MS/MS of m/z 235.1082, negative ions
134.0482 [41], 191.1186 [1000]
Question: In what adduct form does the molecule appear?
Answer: [M-H]-
Question: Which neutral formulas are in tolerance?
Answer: C7H17ClN6O (+1.0 ppm), C10H18F2N2S (-1.7 ppm), C6H17N6O2P (+1.8 ppm), C12H16N2O3 (-2.6 ppm); 5 CHNOPSFCl formulas within 5 ppm
Question: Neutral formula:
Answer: C12H16N2O3
Question: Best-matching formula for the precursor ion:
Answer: C12H15N2O3-
Question: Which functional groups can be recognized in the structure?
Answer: carboxylic acid; amide; pyridine
Question: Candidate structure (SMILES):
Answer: CC(C)(C)CNC(=O)c1ccc(C(=O)O)cn1
Question: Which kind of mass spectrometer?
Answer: Orbitrap ID-X
Question: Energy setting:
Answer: NCE 30
